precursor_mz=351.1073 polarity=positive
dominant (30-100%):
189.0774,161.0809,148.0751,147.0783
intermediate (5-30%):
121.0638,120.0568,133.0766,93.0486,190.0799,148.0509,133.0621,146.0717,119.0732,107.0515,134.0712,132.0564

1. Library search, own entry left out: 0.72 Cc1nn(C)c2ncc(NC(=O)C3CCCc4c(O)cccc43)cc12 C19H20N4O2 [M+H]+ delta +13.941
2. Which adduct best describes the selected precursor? [M+H]+
3. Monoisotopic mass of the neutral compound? 350.0991
4. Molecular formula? C16H13F3N4O2
5. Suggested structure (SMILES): Cc1n[nH]c2ncc(NC(=O)COc3ccc(C(F)(F)F)cc3)cc12
6. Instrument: Bruker timsTOF Pro 2
7. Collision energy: 60 eV
8. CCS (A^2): 186.4
